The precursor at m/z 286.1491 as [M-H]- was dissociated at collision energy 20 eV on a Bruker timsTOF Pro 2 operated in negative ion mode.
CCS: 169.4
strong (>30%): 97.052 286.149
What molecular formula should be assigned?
C12H19F2N5O
Main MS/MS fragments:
97.052 C3H5N4-
Substructures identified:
urea
Connectivity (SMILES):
Cn1nncc1NC(=O)NCCC1CCC(F)(F)CC1
